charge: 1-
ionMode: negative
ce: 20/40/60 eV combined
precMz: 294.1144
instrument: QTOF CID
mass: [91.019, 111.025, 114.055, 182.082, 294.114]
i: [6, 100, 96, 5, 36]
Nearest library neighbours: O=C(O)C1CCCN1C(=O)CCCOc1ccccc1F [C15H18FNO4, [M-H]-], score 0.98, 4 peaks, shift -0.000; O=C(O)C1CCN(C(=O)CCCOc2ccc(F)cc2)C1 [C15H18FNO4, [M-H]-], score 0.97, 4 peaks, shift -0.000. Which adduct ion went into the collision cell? [M-H]-. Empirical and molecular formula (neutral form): C15H18FNO4. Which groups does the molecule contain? carboxylic acid; amide; benzene ring; pyrrolidine; aryl fluoride. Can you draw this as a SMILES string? O=C(O)C1CCCN1C(=O)CCCOc1cccc(F)c1. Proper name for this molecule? 1-[4-(3-fluorophenoxy)butanoyl]pyrrolidine-2-carboxylic acid.
